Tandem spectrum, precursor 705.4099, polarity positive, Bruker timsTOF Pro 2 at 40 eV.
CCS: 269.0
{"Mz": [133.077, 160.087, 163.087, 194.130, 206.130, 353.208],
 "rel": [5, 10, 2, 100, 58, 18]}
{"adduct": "[2M+H]+", "formula": "C19H24N6O", "fragments": "353.208 C19H25N6O+; 206.130 C11H16N3O+; 194.130 C10H16N3O+; 160.087 C9H10N3+; 133.077 C8H9N2+", "smiles": "Cc1cc(C)c(C#N)c(NCC2CCC(=O)N(C)C2c2cnn(C)c2)n1"}
